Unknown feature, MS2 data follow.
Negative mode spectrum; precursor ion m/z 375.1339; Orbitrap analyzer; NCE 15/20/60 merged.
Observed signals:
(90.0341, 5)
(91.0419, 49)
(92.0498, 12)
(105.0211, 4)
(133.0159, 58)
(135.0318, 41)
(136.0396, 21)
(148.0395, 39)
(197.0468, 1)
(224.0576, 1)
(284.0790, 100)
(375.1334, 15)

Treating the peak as [M-H]- leaves a neutral of 375.1339 + 1.0073 = 376.1412 Da.
We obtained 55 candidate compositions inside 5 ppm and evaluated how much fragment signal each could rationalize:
C12H18F2N8O4 -1.9 ppm, 100%
C22H20N2O4 -3.0 ppm, 100%
C13H22FN6O4P -3.3 ppm, 100%
Candidate C22H20N2O4 preferred (-3.0 ppm, RDBE 14); candidates such as C12H18F2N8O4 achieve the same coverage only with more heteroatom kinds.
Main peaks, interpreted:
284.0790 C15H12N2O4-, loss of C7H7
148.0395 C8H6NO2-, loss of C14H13NO2
136.0396 C7H6NO2-, loss of C15H13NO2
135.0318 C7H5NO2-, loss of C15H14NO2
92.0498 C6H6N-, loss of C16H13NO4
91.0419 C6H5N-, loss of C16H14NO4
90.0341 C6H4N-, loss of C16H15NO4
Portions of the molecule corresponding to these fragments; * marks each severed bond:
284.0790 *Oc1c(C=NNc2ccccc2C(=O)O)cccc1OC
148.0395 *N=Cc1cccc(OC)c1O*
136.0396 *Nc1ccccc1C(=O)O
135.0318 *Nc1ccccc1C(=O)O
The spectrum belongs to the C22H20N2O4 compound COc1cccc(C=NNc2ccccc2C(=O)O)c1OCc1ccccc1.
